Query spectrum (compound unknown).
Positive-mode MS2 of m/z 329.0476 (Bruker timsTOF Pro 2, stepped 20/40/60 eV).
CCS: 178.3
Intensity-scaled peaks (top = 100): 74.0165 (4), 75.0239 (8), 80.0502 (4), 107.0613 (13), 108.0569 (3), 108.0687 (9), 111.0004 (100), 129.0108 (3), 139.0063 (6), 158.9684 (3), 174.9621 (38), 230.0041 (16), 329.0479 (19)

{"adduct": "[M+H]+", "formula": "C12H13ClN4O3S", "smiles": "O=S(=O)(c1cccc(Cl)c1)N1CC(n2cc(CO)nn2)C1"}
